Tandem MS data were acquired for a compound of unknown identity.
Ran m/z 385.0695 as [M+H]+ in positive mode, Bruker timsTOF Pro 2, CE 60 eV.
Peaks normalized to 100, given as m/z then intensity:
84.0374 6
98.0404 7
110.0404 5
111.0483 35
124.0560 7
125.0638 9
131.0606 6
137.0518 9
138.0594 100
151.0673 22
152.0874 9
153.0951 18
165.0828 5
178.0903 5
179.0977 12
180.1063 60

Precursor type [M+H]+; M(neutral) = 385.0695 - 1.0073 = 384.0622 Da.
formula_candidates=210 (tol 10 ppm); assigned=C16H17FN2O4S2; error=+2.2 ppm; rdbe=9
The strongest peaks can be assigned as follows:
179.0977 C10H12FN2+, loss of C6H6O4S2
165.0828 C9H10FN2+, loss of C7H8O4S2
152.0874 C9H11FN+, loss of C7H7NO4S2
151.0673 C8H8FN2+, loss of C8H10O4S2
137.0518 C7H6FN2+, loss of C9H12O4S2
131.0606 C8H7N2+, loss of C8H11FO4S2
124.0560 C7H7FN+, loss of C9H11NO4S2
Fragmentation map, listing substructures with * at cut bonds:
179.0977 *Nc1cc(F)cc(N2CCCC2)c1
Formula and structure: C16H17FN2O4S2; Cc1sc(C(=O)O)cc1S(=O)(=O)Nc1cc(F)cc(N2CCCC2)c1
